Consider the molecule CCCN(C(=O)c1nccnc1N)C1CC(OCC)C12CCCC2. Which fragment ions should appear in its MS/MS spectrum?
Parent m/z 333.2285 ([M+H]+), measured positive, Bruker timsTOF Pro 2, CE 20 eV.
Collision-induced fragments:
#m/z	rel. int.
67.0548	2
79.0545	64
81.0700	4
85.0650	7
96.0563	4
97.1020	9
107.0863	80
109.1019	7
125.0970	20
153.1282	37
163.0983	3
166.1591	2
178.0982	3
181.1090	34
190.0976	5
193.1087	11
207.1244	17
210.1856	26
287.1861	14
333.2289	100
Collision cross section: 187.4
